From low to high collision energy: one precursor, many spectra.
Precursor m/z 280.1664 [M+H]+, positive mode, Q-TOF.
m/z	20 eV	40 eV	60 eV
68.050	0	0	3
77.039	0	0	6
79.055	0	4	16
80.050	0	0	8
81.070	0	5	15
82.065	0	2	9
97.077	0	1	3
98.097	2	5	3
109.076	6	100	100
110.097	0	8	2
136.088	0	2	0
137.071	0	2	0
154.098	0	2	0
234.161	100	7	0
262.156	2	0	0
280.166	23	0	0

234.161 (C13H20N3O+) rules the low-energy spectrum, and 109.076 (C6H9N2+) rules the high-energy one.
{"fragments": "234.161 C13H20N3O+, 109.076 C6H9N2+, 81.070 C6H9+, 79.055 C6H7+", "formula": "C14H21N3O3", "smiles": "Cc1cc(C)n(CC(=O)NC2(C(=O)O)CCCCC2)n1", "name": "1-[2-(3,5-dimethyl-1H-pyrazol-1-yl)acetamido]cyclohexane-1-carboxylic acid"}
